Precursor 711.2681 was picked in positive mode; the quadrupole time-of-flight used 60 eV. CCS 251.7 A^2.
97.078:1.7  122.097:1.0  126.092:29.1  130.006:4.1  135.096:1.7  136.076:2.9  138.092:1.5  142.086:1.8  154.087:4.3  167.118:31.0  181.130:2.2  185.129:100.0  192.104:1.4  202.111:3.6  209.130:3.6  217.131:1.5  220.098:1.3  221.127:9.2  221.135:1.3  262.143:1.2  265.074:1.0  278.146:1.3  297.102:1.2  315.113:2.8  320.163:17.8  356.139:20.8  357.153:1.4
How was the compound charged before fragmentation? [2M+H]+
Determine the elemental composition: C16H22ClN3O4
Note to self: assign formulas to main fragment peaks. 185.129 C9H17N2O2+; 167.118 C9H15N2O+; 154.087 C8H12NO2+; 130.006 C5H5ClNO+; 126.092 C7H12NO+
Predicted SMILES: O=C(CCc1c(C)noc1Cl)N1CC2COCCC2(C(=O)NC)C1
